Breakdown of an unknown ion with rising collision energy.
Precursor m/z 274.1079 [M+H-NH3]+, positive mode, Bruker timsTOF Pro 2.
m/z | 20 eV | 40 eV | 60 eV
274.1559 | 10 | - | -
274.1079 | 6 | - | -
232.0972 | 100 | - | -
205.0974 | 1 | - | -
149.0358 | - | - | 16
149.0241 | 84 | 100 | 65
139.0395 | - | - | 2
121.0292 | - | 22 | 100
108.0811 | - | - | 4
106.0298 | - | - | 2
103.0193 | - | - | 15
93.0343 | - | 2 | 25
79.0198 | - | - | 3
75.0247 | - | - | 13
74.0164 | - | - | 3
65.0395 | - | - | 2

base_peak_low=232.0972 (C13H14NO3+); base_peak_high=121.0292 (C7H5O2+)
Peak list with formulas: 232.0972 C13H14NO3+, 149.0241 C8H5O3+, 121.0292 C7H5O2+, 103.0193 C7H3O+, 93.0343 C6H5O+, 75.0247 C6H3+. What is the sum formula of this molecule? C15H18N2O4. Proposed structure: NC(=O)CC1CCCCN1C(=O)c1ccc(C(=O)O)cc1. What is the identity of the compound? 4-[2-(carbamoylmethyl)piperidine-1-carbonyl]benzoic acid.
